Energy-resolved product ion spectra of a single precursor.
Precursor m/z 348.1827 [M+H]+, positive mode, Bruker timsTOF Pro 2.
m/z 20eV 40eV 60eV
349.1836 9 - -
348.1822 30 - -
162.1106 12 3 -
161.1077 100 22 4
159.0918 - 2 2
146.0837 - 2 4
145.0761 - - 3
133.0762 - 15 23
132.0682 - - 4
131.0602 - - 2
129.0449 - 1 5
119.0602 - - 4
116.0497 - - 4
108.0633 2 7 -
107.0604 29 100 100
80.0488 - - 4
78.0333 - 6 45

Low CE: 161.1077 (C10H13N2+) most intense. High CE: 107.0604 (C6H7N2+) most intense.
FRAGMENTS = 161.1077 C10H13N2+, 133.0762 C8H9N2+, 107.0604 C6H7N2+, 78.0333 C5H4N+
FORMULA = C20H21N5O
NAME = N-methyl-N-[1-(pyridin-2-yl)piperidin-4-yl]quinoxaline-2-carboxamide
SMILES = CN(C(=O)c1cnc2ccccc2n1)C1CCN(c2ccccn2)CC1
